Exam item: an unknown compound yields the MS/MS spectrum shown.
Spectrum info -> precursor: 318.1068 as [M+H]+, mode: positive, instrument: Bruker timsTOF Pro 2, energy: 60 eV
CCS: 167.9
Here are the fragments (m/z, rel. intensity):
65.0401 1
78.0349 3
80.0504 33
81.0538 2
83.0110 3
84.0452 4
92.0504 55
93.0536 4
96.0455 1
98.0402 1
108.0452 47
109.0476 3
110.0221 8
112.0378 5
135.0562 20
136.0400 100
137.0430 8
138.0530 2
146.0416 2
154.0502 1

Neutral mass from [M+H]+: 318.1068 - 1.0073 = 317.0995 Da.
Elemental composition C13H14F3N3O3 (+2.5 ppm, RDBE 7), picked from 52 formulas within 10 ppm.
Major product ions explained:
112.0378 C3H5F3N+, loss of C10H10N2O3
110.0221 C3H3F3N+, loss of C10H12N2O3
84.0452 C4H6NO+, loss of C9H9F3N2O2
Pretty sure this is 4-hydroxy-5-methyl-N-[2-oxo-1-(2,2,2-trifluoroethyl)pyrrolidin-3-yl]pyridine-3-carboxamide, C13H14F3N3O3, SMILES Cc1cncc(C(=O)NC2CCN(CC(F)(F)F)C2=O)c1O.
